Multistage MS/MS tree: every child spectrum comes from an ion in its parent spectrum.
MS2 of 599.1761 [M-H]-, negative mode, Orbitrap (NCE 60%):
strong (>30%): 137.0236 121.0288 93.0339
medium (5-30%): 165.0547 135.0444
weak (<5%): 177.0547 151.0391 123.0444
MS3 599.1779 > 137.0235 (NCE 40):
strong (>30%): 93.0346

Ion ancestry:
C30H31O13- -(C23H26O10)-> C7H5O3-
Q: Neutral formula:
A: C30H32O13
Q: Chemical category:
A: Lipids and lipid-like molecules > Prenol lipids
Q: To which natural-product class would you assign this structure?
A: Terpenoids / Monoterpenoids / Pinane monoterpenoids
Q: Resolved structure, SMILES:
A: CC12CC3(O)OC(O1)C1(COC(=O)c4ccc(O)cc4)C3CC21OC1OC(COC(=O)c2ccccc2)C(O)C(O)C1O
Q: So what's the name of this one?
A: Benzoyloxypaeoniflorin
